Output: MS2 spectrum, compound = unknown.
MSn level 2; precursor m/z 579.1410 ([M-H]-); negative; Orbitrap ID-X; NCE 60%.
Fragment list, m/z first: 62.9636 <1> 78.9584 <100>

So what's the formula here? C23H26FN6O9P. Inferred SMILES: N(c1cc(OC)c(OC)c(OC)c1)c1ncc(F)c(Nc2ccc3c(n2)N(COP(=O)(O)O)C(=O)C(C)(C)O3)n1. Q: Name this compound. Fostamatinib.
